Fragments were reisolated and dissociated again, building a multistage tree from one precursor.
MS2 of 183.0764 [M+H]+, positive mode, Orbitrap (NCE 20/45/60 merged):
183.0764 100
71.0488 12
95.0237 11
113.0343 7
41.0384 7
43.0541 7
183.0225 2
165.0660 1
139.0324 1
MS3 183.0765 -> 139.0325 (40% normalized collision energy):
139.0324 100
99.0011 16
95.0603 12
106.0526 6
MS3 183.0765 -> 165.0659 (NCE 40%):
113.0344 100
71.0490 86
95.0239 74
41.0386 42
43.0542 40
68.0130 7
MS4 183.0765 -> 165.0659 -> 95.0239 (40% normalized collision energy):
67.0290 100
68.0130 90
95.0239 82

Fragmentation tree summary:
C8H11N2O3+ -(H2O)-> C8H9N2O2+ -(C4H6O)-> C4H3N2O+
Question: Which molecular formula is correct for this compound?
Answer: C8H10N2O3
Question: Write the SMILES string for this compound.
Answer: O=C(O)c1cn(C2CCOC2)cn1
